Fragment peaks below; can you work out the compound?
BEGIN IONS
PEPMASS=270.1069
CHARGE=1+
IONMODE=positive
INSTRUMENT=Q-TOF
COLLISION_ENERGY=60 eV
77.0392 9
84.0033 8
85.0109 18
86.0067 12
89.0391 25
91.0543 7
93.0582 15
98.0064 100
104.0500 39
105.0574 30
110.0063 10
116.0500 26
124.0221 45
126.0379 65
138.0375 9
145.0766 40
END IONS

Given [M+H]+, one obtains M = 270.1069 - 1.0073 = 269.0996 Da.
Taking C15H15N3S from the 19 candidates at 10 ppm (+3.5 ppm error, RDBE 10).
Main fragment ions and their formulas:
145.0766 C9H9N2+, loss of C6H7NS
126.0379 C6H8NS+, loss of C9H8N2
124.0221 C6H6NS+, loss of C9H10N2
116.0500 C8H6N+, loss of C7H10N2S
105.0574 C7H7N+, loss of C8H9N2S
104.0500 C7H6N+, loss of C8H10N2S
98.0064 C4H4NS+, loss of C11H12N2
93.0582 C6H7N+, loss of C9H9N2S
89.0391 C7H5+, loss of C8H11N3S
Which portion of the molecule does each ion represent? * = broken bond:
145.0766 *CNc1ccc(CC#N)cc1
126.0379 *c1cnc(C2CC2)s1
124.0221 *c1cnc(C2CC2)s1
116.0500 *c1ccc(CC#N)cc1
It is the C15H15N3S compound drawn as c1cc(CC#N)ccc1NCc1cnc(C2CC2)s1.
